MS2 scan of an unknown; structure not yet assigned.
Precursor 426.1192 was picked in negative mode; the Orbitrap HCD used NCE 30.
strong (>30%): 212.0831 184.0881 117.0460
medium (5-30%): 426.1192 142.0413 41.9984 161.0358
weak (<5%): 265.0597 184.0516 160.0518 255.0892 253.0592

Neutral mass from [M-H]-: 426.1192 + 1.0073 = 427.1265 Da.
Of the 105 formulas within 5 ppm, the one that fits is C21H16F3N5O2 (+2.0 ppm, RDBE 15).
Going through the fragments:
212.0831 C12H10N3O-, loss of C9H5F3N2O
184.0881 C11H10N3-, loss of C10H5F3N2O2
142.0413 C8H4N3-, loss of C13H11F3N2O2
117.0460 C7H5N2-, loss of C14H10F3N3O2
41.9984 CNO-, loss of C20H15F3N4O; cyanate
Structural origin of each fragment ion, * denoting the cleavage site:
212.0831 *C1CCCN1C(=O)c1n[nH]c2ccccc12
117.0460 *c1n[nH]c2ccccc12
Answer: 3-(2-{3-[3-(TRIFLUOROMETHYL)PHENYL]-1,2,4-OXADIAZOL-5-YL}PYRROLIDINE-1-CARBONYL)-1H-INDAZOLE; C21H16F3N5O2; FC(F)(F)c1cccc(-c2noc(C3CCCN3C(=O)c3n[nH]c4ccccc34)n2)c1
Stereochemistry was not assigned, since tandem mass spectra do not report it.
